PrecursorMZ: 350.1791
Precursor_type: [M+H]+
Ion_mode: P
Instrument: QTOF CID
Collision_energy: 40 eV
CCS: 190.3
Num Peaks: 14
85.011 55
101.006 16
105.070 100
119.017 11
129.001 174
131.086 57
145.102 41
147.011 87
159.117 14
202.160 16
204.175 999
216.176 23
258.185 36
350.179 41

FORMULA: C19H27NO3S
GROUPS: amide; benzene ring; piperidine
SMILES: Cc1ccc(CCC2CCN(C(=O)C3CCS(=O)(=O)C3)CC2)cc1
